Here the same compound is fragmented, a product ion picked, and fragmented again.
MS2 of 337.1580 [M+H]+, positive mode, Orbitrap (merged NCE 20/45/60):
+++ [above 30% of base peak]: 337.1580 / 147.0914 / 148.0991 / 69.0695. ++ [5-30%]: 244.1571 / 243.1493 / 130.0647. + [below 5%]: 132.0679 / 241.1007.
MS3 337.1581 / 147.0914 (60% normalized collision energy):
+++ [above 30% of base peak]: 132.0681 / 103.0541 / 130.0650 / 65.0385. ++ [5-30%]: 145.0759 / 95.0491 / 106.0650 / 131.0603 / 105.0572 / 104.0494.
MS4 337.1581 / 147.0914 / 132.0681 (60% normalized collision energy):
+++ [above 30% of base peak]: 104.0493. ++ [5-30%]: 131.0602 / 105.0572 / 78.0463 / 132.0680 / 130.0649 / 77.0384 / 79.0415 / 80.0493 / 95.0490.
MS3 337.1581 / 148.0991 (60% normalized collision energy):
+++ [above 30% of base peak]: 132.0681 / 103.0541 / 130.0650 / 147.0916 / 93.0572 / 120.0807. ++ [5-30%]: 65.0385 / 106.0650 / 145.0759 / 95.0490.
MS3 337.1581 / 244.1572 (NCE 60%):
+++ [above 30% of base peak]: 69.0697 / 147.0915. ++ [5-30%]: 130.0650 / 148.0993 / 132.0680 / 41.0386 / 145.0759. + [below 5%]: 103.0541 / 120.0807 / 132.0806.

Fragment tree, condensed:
C17H25N2O3S+, minus C8H14O3S gives C9H11N2+, minus CH3 gives C8H8N2+
C17H25N2O3S+, minus C8H13O3S gives C9H12N2+
C17H25N2O3S+, minus C2H5O2S gives C15H20N2O+
1. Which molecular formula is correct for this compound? C17H24N2O3S
2. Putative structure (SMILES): CCS(=O)(=O)N1CCCc2ccc(NC(=O)C3CCCC3)cc21
3. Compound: N-[1-(ethanesulfonyl)-1,2,3,4-tetrahydroquinolin-7-yl]cyclopentanecarboxamide
